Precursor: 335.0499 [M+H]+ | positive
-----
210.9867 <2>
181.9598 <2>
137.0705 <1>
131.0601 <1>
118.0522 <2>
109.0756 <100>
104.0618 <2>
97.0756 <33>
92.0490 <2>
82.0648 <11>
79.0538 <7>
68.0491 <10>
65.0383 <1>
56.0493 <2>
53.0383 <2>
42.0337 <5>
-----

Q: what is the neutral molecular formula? C14H15BrN4O
Structure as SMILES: Brc1cccc(C=NNC(=O)Cn2nc(C)cc2C)c1
Instrument: Orbitrap ID-X
CE: NCE 60
